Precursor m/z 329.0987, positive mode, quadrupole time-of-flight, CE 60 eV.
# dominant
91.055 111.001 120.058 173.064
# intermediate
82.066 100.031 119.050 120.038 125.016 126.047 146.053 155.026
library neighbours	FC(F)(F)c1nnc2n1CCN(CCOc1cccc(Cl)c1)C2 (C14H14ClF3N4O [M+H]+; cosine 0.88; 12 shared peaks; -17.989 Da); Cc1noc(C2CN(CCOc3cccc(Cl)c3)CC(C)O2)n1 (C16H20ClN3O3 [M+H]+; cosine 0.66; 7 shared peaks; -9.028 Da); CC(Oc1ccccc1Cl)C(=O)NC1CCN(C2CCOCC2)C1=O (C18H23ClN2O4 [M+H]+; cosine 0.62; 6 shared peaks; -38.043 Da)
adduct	[M+H]+
candidate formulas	C13H20Cl2F2N2O (-2.0 ppm), C14H15ClF2N4O (+3.6 ppm), C9H15F3N6O2S (-4.6 ppm), C13H23Cl2FN2S (-8.8 ppm), C8H18FN6O3PS (+9.6 ppm); 77 CHNOPSFCl formulas within 10 ppm
formula	C14H15ClF2N4O
smiles	FC(F)c1nnc2n1CCN(CCOc1cccc(Cl)c1)C2
name	7-[2-(3-chlorophenoxy)ethyl]-3-(difluoromethyl)-5H,6H,7H,8H-[1,2,4]triazolo[4,3-a]pyrazine
